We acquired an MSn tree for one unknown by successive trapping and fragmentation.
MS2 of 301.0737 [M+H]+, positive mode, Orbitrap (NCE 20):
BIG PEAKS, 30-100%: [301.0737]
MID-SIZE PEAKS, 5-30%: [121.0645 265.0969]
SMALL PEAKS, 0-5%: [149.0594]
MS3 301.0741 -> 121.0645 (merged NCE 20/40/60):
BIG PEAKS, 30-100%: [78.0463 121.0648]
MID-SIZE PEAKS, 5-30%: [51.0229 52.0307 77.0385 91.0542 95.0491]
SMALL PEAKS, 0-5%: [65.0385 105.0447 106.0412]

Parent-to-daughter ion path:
C16H14ClN2O2+ -(C8H5ClN2O)-> C8H9O+
1. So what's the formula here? C16H13ClN2O2
2. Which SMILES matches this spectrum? COc1ccc(C(=O)Cn2c(Cl)nc3ccccc32)cc1
